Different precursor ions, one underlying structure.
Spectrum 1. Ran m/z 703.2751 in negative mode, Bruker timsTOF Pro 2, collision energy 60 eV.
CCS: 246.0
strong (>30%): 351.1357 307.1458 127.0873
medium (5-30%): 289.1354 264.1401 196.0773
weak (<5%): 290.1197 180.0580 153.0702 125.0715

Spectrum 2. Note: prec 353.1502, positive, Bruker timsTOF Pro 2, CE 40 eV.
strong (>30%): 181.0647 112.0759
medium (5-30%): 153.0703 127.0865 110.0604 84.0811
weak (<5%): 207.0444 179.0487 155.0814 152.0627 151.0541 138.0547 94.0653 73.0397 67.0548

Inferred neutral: 352.1412 from 703.2751 as [2M-H]-; 352.1429 from 353.1502 as [M+H]+
formula: C20H20N2O4
fragments: from the [2M-H]- precursor, 351.1357 C20H19N2O4-, 307.1458 C19H19N2O2-, 264.1401 C18H18NO-, 196.0773 C13H10NO-, 127.0873 C6H11N2O-
smiles: NC(=O)C1CCN(C(=O)c2ccccc2-c2ccccc2C(=O)O)CC1
name: 2'-(4-carbamoylpiperidine-1-carbonyl)-[1,1'-biphenyl]-2-carboxylic acid
